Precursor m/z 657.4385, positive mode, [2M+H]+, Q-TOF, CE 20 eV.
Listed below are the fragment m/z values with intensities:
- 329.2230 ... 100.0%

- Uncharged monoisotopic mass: 328.2151
- Which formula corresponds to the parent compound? C20H28N2O2
- Determine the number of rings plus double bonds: 8
